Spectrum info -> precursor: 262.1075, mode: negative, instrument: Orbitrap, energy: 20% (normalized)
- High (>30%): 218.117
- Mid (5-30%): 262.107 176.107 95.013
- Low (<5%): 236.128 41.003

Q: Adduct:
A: [M-H]-
Q: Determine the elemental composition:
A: C14H17NO4
Q: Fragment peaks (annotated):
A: 218.117 C13H16NO2-; 176.107 C11H14NO-; 95.013 C5H3O2-; 41.003 C2HO-
Q: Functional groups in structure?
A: carboxylic acid; amide; pyrrolidine; furan
Q: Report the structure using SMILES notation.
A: C(=O)(O)c1ccc(C(=O)N2CC3CCCCC3C2)o1
